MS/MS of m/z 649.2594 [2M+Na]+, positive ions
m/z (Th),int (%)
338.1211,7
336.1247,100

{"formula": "C15H23NO4S", "fragments": "336.1247 C15H23NNaO4S+", "instrument": "Bruker timsTOF Pro 2", "collision_energy": "20 eV", "ccs": "240.6"}
